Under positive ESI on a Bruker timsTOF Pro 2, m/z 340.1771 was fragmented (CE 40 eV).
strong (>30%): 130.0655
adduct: [M+H]+
neutral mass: 339.1695
formula: C18H21N5O2
name: N-{1-[(1H-indol-7-yl)methyl]-3-(3-methyl-1,2,4-oxadiazol-5-yl)pyrrolidin-3-yl}acetamide
smiles: CC(=O)NC1(c2nc(C)no2)CCN(Cc2cccc3cc[nH]c23)C1
